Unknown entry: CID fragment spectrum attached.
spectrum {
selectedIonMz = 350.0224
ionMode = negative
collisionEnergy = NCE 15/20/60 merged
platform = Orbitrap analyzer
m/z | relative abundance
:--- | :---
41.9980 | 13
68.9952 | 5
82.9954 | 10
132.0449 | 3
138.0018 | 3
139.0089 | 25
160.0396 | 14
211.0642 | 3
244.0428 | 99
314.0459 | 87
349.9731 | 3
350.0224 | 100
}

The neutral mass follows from [M+Cl]- as 350.0224 - 34.9694 = 315.0530 Da.
Taking C14H12F3NO2S from the 34 candidates at 5 ppm (-3.4 ppm error, RDBE 8).
Breaking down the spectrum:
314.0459 C14H11F3NO2S-, loss of hydrogen chloride (ClH)
244.0428 C13H10NO2S-, loss of CH2ClF3
160.0396 C9H6NO2-, loss of C5H6ClF3S
139.0089 C6H5NOS-, loss of C8H7ClF3O
68.9952 CF3-, loss of C13H12ClNO2S
41.9980 CNO-, loss of C13H12ClF3OS; cyanate
Rough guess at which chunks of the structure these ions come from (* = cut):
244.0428 *C(O)(CNC(=O)c1ccsc1)c1ccccc1
160.0396 *C(=O)NCC(*)(O)c1ccccc1
139.0089 *CNC(=O)c1ccsc1
68.9952 *C(F)(F)F
Conclusion: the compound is O=C(NCC(O)(c1ccccc1)C(F)(F)F)c1ccsc1, formula C14H12F3NO2S.
